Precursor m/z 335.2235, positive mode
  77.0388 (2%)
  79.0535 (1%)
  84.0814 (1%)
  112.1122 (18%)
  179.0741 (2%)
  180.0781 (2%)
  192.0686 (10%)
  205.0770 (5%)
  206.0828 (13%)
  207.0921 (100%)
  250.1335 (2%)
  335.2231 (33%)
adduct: [M+H]+
candidate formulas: C21H26N4 (+1.4 ppm), C11H24F2N10 (+2.6 ppm), C18H32F2OS (+6.1 ppm), C16H32FN2O2P (-6.9 ppm), C10H26N10O3 (-8.1 ppm); 21 CHNOPSFCl formulas within 10 ppm
formula: C21H26N4
groups: secondary amine, tertiary amine, benzene ring, piperidine, imidazole
smiles: CCN1CCC(NCc2ccc(-n3cnc4ccccc43)cc2)CC1
instrument: Bruker timsTOF Pro 2
collision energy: stepped 20/40/60 eV
ccs: 190.5
